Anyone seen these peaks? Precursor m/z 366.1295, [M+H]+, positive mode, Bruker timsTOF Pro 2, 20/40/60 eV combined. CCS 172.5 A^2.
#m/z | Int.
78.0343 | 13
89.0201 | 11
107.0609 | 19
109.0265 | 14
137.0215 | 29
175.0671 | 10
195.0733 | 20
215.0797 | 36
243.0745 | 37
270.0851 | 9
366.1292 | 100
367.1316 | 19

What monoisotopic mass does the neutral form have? 365.1212. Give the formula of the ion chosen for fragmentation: C15H15F3N7O+. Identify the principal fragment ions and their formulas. 215.0797 C10H10F3N2+, 195.0733 C10H9F2N2+, 107.0609 C6H7N2+. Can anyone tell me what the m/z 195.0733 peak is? C10H9F2N2+. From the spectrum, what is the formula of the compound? C15H14F3N7O. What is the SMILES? Cn1cc(-c2noc(C3(C(F)(F)F)CCN(c4ccccn4)C3)n2)nn1. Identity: 2-{3-[3-(1-methyl-1H-1,2,3-triazol-4-yl)-1,2,4-oxadiazol-5-yl]-3-(trifluoromethyl)pyrrolidin-1-yl}pyridine.
